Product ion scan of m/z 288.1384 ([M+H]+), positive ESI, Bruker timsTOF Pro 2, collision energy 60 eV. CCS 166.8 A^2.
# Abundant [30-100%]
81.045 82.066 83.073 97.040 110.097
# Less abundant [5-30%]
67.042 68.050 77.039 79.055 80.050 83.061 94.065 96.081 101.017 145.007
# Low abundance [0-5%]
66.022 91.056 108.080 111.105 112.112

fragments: 145.007 C4H5N2O2S+; 110.097 C7H12N+; 96.081 C6H10N+; 83.073 C5H9N+; 83.061 C4H7N2+; 82.066 C5H8N+; 81.045 C4H5N2+; 68.050 C4H6N+
formula: C12H21N3O3S
rdbe: 4
smiles: COCC1CCCN(S(=O)(=O)c2ccnn2C)CC1
